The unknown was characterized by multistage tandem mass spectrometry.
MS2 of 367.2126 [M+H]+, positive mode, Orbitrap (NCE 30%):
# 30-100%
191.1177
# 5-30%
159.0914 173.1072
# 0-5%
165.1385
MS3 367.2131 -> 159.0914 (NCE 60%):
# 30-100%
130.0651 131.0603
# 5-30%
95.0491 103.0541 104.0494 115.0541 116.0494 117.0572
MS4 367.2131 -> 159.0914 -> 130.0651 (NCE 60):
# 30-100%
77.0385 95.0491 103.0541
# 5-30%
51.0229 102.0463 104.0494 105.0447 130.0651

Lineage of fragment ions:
C21H27N4O2+ -(C11H16N2O2)-> C10H11N2+ -(CH3N)-> C9H8N+
formula: C21H26N4O2
smiles: Cn1cc(C(=O)NCCC2C(=O)Nc3ccccc32)c(C2CCCCC2)n1
